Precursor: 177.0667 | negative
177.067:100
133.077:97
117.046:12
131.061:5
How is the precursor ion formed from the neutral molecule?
[M-H]-
Provide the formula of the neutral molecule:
C9H10N2O2
Connectivity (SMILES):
O=C(O)C1CCc2ncncc2C1
MS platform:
Orbitrap ID-X
Energy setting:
20% (normalized)
